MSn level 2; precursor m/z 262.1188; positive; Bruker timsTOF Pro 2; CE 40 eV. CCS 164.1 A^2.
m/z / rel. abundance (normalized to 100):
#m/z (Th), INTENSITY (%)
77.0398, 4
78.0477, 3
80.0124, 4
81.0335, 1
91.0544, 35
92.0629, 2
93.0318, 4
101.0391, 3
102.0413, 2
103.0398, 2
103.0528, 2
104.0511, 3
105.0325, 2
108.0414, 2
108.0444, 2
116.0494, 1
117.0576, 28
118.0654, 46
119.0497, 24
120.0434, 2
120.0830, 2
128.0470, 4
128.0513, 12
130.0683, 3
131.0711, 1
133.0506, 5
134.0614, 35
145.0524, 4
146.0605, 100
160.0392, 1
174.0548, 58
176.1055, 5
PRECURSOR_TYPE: [M+H]+
Neutral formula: C13H15N3O3
Predicted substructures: carboxylic acid, benzene ring
Compound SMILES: Cc1c(C(=O)O)nnn1-c1ccc(OC(C)C)cc1
Name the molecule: 5-methyl-1-[4-(propan-2-yloxy)phenyl]-1H-1,2,3-triazole-4-carboxylic acid
